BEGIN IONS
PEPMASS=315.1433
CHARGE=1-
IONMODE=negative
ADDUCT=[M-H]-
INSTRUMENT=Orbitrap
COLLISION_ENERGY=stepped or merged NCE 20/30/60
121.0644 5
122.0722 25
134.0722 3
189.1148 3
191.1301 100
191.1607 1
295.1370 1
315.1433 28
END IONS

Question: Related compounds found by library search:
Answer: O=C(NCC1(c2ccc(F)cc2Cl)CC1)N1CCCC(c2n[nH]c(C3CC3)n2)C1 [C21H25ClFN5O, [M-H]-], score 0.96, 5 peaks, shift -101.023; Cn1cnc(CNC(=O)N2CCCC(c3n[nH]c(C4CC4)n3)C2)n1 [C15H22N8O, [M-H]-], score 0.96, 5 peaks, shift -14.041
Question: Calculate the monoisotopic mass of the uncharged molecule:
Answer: 316.1511
Question: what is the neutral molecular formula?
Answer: C14H19F3N4O
Question: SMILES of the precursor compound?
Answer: C1C(c2n[nH]c(C3CC3)n2)CCCN1C(=O)CCC(F)(F)F
